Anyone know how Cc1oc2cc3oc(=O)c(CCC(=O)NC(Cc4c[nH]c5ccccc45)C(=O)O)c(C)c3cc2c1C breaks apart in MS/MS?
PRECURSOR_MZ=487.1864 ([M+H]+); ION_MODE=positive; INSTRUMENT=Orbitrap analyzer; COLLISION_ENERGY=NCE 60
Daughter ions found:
213.091; 10 (C14H13O2+)
241.086; 100 (C15H13O3+)
255.102; 16 (C16H15O3+)
